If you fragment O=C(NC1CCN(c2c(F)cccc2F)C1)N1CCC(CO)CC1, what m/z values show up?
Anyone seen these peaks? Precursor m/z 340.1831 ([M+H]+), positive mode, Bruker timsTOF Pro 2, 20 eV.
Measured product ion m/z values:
major, over 30%: [116.108 [C6H14NO+]	225.084 [C11H11F2N2O+]	340.184 [C17H24F2N3O2+]]
moderate, 5 to 30%: [142.087 [C7H12NO2+]]
